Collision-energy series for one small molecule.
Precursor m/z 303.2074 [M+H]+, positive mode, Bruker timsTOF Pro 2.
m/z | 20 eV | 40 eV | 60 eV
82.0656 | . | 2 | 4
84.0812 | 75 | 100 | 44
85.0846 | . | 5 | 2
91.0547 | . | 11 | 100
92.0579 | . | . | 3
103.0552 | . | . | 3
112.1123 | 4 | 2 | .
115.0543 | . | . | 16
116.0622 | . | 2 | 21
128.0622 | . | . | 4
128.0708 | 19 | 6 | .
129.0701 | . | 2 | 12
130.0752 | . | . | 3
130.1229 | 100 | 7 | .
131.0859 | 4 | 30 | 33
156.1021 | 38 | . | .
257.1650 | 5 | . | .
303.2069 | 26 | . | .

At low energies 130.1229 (C7H16NO+) dominates the spectrum; 91.0547 (C7H7+) does so at high energies.
What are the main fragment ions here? 156.1021 C8H14NO2+; 131.0859 C10H11+; 130.1229 C7H16NO+; 129.0701 C10H9+; 128.0708 C6H10NO2+; 116.0622 C9H8+; 115.0543 C9H7+; 91.0547 C7H7+. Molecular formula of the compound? C18H26N2O2. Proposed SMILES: CCOC1CCN(C(=O)NC2CCc3ccccc3C2)CC1.
